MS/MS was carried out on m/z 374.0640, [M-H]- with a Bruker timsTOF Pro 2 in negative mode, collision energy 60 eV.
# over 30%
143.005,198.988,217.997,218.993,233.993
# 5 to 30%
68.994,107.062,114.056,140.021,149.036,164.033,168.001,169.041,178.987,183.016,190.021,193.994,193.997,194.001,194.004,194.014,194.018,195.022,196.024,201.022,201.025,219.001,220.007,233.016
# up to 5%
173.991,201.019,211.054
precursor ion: C14H12ClF3N5O2-
formula: C14H13ClF3N5O2
smiles: O=C(O)C1CCCN1Cc1nnnn1-c1ccc(Cl)cc1C(F)(F)F
name: 1-({1-[4-chloro-2-(trifluoromethyl)phenyl]-1H-1,2,3,4-tetrazol-5-yl}methyl)pyrrolidine-2-carboxylic acid
